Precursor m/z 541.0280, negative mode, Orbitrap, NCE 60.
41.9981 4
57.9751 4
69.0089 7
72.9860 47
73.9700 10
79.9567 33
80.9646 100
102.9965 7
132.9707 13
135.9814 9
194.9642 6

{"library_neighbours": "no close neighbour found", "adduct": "[M-H]-", "formula": "C18H18N6O8S3", "fragments": "80.9646 HO3S-; 79.9567 O3S-; 57.9751 CNS-; 41.9981 CNO-", "class": "Organoheterocyclic compounds > Lactams > Beta lactams", "groups": "carboxylic acid; amide; lactam; alcohol; sulfonic acid; thioether; benzene ring", "smiles": "C(=O)(NC1C(=O)N2C(C(=O)O)=C(CSc3nnnn3CS(=O)(=O)O)CSC12)C(O)c1ccccc1", "name": "Cefonicid"}
